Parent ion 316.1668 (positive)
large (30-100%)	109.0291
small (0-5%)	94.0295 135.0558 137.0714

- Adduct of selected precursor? [M+H]+
- What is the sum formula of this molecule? C17H21N3O3
- What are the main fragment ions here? 109.0291 C6H5O2+
- Name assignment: 1-(6-ethoxypyridin-2-yl)-4-(5-methylfuran-2-carbonyl)piperazine
- Connectivity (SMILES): CCOc1cccc(N2CCN(C(=O)c3ccc(C)o3)CC2)n1
- MS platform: Bruker timsTOF Pro 2
- Collision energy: 60 eV
